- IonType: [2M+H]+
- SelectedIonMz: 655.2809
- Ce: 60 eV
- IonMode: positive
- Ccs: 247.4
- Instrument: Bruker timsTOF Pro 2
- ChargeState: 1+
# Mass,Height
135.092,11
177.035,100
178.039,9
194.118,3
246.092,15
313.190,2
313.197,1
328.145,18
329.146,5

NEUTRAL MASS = 327.1383
FORMULA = C18H18FN3O2
FRAGMENTS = 246.092 C14H13FNO2+, 177.035 C10H6FO2+
GROUPS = amide, benzene ring, pyrrolidine, furan, pyrazole, aryl fluoride
SMILES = Cc1c(C(=O)N2CCCC2c2cnn(C)c2)oc2ccc(F)cc12
